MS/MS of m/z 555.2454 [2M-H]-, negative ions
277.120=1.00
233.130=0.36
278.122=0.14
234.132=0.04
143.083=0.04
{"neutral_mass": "278.1267", "formula": "C14H18N2O4", "smiles": "C(=O)(O)c1ccc(CNC(=O)NC2CCOC2C)cc1", "name": "rac-4-[({[(2R,3R)-2-methyloxolan-3-yl]carbamoyl}amino)methyl]benzoic acid", "instrument": "Bruker timsTOF Pro 2", "collision_energy": "20/40/60 eV combined", "ccs": "242.0"}
